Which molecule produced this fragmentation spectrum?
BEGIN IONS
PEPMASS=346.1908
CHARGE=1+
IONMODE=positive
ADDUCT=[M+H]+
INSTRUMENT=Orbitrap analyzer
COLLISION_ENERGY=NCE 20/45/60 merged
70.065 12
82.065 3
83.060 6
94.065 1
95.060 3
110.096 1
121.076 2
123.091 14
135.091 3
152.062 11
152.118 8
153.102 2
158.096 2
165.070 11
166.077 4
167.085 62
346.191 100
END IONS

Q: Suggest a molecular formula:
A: C22H23N3O
Q: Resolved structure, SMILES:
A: Cc1nccn1CC1CN(C(=O)C(c2ccccc2)c2ccccc2)C1
